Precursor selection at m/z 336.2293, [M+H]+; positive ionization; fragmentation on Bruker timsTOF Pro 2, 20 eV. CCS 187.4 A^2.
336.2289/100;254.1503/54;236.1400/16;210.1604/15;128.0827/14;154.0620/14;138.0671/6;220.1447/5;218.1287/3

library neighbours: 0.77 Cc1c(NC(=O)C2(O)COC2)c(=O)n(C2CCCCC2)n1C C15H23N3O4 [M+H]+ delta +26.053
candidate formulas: C17H34ClNO3 (-2.1 ppm), C18H29N3O3 (+3.4 ppm), C15H31ClFN5 (-9.5 ppm); 16 CHNOPSFCl formulas within 10 ppm
formula: C18H29N3O3
precursor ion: C18H30N3O3+
fragments: 254.1503 C12H20N3O3+; 236.1400 C12H18N3O2+; 210.1604 C11H20N3O+; 154.0620 C6H8N3O2+; 128.0827 C5H10N3O+
smiles: c1(=O)c(NC(=O)C(C)(O)C2CCC2)c(C)n(C)n1C1CCCCC1
